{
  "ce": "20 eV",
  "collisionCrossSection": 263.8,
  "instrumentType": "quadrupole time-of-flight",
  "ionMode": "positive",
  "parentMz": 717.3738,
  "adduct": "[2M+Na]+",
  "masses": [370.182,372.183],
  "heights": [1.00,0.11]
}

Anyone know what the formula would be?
C20H29NO2S
Report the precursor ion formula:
C40H58N2NaO4S2+
For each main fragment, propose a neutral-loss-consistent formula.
370.182 C20H29NNaO2S+
